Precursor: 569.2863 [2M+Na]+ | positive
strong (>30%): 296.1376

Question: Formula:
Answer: C15H19N3O2
Question: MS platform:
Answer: Bruker timsTOF Pro 2
Question: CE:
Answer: 40 eV
Question: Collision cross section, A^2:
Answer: 226.8
